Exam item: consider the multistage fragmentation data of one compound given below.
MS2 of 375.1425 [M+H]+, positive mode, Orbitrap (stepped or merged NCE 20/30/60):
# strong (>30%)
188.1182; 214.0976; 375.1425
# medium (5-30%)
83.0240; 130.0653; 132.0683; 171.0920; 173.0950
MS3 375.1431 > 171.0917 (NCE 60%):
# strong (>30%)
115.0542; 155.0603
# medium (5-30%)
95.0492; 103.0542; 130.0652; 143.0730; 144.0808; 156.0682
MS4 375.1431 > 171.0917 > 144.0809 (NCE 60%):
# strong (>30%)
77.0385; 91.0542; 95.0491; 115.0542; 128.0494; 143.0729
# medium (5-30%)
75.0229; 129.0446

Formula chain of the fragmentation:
C19H18F3N4O+ -(C8H7F3N2O)-> C11H11N2+ -(CHN)-> C10H10N+
formula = C19H17F3N4O
name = 3-(1,3-dimethyl-4-phenyl-1H-pyrazol-5-yl)-1-[(3,4,5-trifluorophenyl)methyl]urea
smiles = Cc1nn(C)c(NC(=O)NCc2cc(F)c(F)c(F)c2)c1-c1ccccc1
